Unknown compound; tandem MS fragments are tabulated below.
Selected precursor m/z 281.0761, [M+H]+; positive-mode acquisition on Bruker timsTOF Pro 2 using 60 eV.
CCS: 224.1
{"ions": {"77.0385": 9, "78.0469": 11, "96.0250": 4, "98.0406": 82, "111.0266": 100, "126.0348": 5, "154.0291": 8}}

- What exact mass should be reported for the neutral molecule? 280.0682
- Precursor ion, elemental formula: C13H14FN2O2S+
- Top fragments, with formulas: 126.0348 C6H5FNO+, 111.0266 C6H7S+, 98.0406 C5H5FN+, 96.0250 C5H3FN+
- The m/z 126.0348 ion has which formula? C6H5FNO+
- To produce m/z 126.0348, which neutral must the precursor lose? C7H9NOS
- Formula: C13H13FN2O2S
- Sum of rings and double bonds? 8
- Which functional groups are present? amide, pyridine, thiophene, aryl fluoride
- Which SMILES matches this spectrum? c1cc(=O)n(CC(=O)NCc2sccc2C)cc1F
- Substance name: 2-(5-fluoro-2-oxo-1,2-dihydropyridin-1-yl)-N-[(3-methylthiophen-2-yl)methyl]acetamide
